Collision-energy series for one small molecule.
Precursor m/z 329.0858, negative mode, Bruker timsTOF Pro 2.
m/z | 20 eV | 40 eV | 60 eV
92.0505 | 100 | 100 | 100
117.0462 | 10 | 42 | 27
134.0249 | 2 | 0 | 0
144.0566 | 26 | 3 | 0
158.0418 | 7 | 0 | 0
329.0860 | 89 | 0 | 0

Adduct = [M-H]-
Fragments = 144.0566 C8H6N3-; 92.0505 C6H6N-
Formula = C16H12F2N4O2
Smiles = c1(C(=O)Nc2ccc(OC(F)F)cc2)cnn(-c2ccccc2)n1
